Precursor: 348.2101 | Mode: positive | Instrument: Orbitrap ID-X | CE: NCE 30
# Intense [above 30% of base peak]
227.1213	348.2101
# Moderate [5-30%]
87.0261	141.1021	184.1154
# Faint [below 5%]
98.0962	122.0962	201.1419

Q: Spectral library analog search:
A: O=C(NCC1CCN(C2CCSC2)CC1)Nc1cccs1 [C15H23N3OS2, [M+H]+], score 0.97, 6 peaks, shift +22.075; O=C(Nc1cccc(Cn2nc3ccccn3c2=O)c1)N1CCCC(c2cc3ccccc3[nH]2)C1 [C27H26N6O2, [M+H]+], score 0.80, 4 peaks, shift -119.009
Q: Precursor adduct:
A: [M+H]+
Q: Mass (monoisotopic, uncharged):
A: 347.2031
Q: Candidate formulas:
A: C19H29N3OS (-0.9 ppm), C21H30ClNO (+3.5 ppm), C20H30NO2P (+4.1 ppm), C16H30FN3O2S (-4.2 ppm); 14 CHNOPSFCl formulas within 5 ppm
Q: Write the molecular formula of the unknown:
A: C19H29N3OS
Q: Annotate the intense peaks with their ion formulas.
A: 227.1213 C11H19N2OS+; 184.1154 C10H18NS+; 87.0261 C4H7S+
Q: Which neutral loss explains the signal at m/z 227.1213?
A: C8H11N
Q: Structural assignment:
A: Cc1ccc(NC(=O)NCC2CCN(C3CCSC3)CC2)cc1C
